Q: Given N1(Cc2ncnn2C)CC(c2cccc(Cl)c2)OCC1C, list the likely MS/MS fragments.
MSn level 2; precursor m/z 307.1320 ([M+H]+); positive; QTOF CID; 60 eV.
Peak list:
[125.0160,1.00]  [103.0546,0.95]  [130.0660,0.87]  [131.0731,0.44]  [139.0314,0.31]  [117.0580,0.27]  [77.0394,0.27]  [142.0779,0.26]  [144.0814,0.24]  [164.0269,0.17]  [141.0708,0.16]  [194.0739,0.16]  [138.0235,0.15]  [102.0468,0.11]  [115.0552,0.09]  [178.0429,0.07]
